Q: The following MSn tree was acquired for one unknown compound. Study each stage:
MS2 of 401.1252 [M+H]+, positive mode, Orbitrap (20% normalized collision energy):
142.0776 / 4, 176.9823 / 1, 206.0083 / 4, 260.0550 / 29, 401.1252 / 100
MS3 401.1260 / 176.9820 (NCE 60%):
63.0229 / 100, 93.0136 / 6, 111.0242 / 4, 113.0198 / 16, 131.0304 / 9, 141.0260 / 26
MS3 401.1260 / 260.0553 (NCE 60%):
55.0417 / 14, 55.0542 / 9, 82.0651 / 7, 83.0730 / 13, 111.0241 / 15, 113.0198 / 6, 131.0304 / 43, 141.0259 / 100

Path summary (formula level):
C17H20F3N4O2S+, minus C11H17FN4 gives C6H3F2O2S+
C17H20F3N4O2S+, minus C6H8FN3 gives C11H12F2NO2S+
What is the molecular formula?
C17H19F3N4O2S
Best-matching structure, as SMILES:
Fc1cc(F)cc(S(=O)(=O)N2CCCC(N(C)c3ncnc(C)c3F)C2)c1
